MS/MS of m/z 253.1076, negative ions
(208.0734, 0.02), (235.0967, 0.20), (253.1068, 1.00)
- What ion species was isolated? [M-H]-
- Mass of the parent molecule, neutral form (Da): 254.1154
- Write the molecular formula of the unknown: C13H18O5
- What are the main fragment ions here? 235.0967 C13H15O4-
- What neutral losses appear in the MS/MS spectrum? H2O (water) to 235.0967
- Structural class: Organooxygen compounds / Carbonyl compounds
- Origin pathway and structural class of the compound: Polyketides / Phloroglucinols / Acyl phloroglucinols
- Chemical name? Phomalone
- Output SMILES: CCCC(=O)c1c(OC)cc(O)c(CCO)c1O
- Which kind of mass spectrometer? Orbitrap ID-X
- Energy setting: 20% (normalized)
